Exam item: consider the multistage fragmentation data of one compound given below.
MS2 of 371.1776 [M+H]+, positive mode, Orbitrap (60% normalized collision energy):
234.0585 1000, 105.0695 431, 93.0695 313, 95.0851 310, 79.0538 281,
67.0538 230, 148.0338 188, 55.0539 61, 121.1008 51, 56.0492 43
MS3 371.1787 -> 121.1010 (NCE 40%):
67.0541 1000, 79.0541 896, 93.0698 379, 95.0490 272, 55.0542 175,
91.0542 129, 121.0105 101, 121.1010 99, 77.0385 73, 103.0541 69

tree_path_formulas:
C21H27N2O2S+ -(C12H14N2O2S)-> C9H13+
Question: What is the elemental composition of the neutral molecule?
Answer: C21H26N2O2S
Question: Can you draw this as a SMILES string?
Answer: Cc1ccc(Cc2nc(C(=O)NC3CCOC4(CCCC4)C3)cs2)cc1
